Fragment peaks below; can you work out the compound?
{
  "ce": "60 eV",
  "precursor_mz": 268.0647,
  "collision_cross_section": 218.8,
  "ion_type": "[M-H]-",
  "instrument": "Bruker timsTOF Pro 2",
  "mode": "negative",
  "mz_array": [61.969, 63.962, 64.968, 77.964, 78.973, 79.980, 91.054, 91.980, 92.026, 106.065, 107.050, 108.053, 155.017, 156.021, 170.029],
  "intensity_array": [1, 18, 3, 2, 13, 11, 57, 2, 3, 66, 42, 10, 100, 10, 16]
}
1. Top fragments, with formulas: 170.029 C7H8NO2S-; 155.017 C7H7O2S-; 91.054 C7H7-; 78.973 HNO2S-; 63.962 O2S-
2. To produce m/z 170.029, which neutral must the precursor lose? C5H6O2
3. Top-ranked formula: C12H15NO4S
4. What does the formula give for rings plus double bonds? 6
5. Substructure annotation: carboxylic acid; sulfonamide; benzene ring; pyrrolidine
6. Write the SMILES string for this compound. Cc1cccc(S(=O)(=O)N2CCC(C(=O)O)C2)c1
